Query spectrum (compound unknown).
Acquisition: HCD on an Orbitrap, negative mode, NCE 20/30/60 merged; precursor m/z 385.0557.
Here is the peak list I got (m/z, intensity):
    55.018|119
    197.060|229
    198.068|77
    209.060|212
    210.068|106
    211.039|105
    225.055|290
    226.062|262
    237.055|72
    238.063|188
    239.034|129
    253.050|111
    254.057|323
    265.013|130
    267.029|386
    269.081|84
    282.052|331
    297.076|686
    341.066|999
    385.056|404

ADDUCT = [M-H]-
FORMULA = C19H14O9
GROUPS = lactone, aldehyde, phenol, alcohol, methoxy, benzene ring
SMILES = COc1cc(C)c2c(c1C=O)Oc1c(c(C)c(O)c3c1C(O)OC3=O)OC2=O
NAME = Stictic acid
